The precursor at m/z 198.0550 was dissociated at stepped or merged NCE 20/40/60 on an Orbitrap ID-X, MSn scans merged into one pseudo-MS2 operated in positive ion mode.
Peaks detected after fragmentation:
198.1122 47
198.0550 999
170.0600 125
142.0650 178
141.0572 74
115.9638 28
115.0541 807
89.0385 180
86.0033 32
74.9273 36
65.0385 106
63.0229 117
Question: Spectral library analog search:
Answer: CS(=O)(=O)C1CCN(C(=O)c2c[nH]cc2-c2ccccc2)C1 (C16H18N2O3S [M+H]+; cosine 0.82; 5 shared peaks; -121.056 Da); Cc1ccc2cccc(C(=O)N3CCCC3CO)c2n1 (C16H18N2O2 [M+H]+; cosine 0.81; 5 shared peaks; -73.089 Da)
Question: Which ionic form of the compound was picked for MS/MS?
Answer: [M+H-H2O]+
Question: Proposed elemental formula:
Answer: C12H9NO3
Question: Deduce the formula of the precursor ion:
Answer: C12H8NO2+
Question: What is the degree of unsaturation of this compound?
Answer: 9
Question: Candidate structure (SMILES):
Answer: O=C(O)c1ncccc1Oc1ccccc1
